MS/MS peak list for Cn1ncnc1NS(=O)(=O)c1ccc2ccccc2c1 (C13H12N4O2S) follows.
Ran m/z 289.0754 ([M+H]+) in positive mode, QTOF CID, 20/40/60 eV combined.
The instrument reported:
77.039/5; 97.051/20; 98.059/14; 126.047/4; 127.055/100; 155.061/3; 161.013/12; 175.022/3; 191.017/7; 223.098/8; 225.114/3; 289.076/71
Collision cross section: 164.3
